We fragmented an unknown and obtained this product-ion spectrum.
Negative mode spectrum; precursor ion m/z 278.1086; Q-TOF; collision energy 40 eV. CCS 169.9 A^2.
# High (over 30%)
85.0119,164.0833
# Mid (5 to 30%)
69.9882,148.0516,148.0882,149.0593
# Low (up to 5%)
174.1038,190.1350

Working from [M-H]-: M = 278.1086 + 1.0073 = 279.1159 Da.
Within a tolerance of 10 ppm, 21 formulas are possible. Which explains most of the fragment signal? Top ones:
C12H17N5OS +1.8 ppm, 100%
C9H18FN5O2S -2.3 ppm, 89%
C10H22N3O2PS -4.1 ppm, 88%
C9H15F2N5O3 +5.7 ppm, 87%
On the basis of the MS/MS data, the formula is C12H17N5OS (+1.8 ppm; 7 rings and double bonds).
With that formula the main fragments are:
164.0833 C8H10N3O-, loss of C4H6N2S
149.0593 C7H7N3O-, loss of C5H9N2S
148.0882 C8H10N3-, loss of C4H6N2OS
148.0516 C7H6N3O-, loss of C5H10N2S
Assign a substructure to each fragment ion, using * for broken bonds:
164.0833 *C(=O)Nc1cc(C(C)(C)C)n[nH]1
The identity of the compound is CCc1nnsc1C(=O)Nc1cc(C(C)(C)C)n[nH]1, formula C12H17N5OS.
